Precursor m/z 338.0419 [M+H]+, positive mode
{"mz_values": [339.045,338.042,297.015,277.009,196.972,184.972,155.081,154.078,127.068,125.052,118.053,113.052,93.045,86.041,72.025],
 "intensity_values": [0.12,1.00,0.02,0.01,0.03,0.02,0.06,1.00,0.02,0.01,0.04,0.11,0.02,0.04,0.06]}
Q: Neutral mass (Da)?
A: 337.0338
Q: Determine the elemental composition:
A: C13H13BrFN5
Q: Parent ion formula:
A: C13H14BrFN5+
Q: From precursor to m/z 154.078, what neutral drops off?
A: C6H5BrN2
Q: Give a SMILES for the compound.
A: c1nc(C2CN(c3nc(C)nc(C)c3F)C2)ncc1Br
Q: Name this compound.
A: 4-[3-(5-bromopyrimidin-2-yl)azetidin-1-yl]-5-fluoro-2,6-dimethylpyrimidine
Q: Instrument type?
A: Bruker timsTOF Pro 2
Q: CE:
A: stepped 20/40/60 eV
Q: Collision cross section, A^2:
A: 171.0
